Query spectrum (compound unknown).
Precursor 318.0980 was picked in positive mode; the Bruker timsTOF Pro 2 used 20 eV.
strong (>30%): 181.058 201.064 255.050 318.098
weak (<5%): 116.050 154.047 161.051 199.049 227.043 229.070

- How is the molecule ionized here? [M+H]+
- Best-fit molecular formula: C12H11F4N5O
- 2D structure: O=C(NCCF)Nc1cn(-c2ccccc2C(F)(F)F)nn1
- Substance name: 3-(2-fluoroethyl)-1-{1-[2-(trifluoromethyl)phenyl]-1H-1,2,3-triazol-4-yl}urea
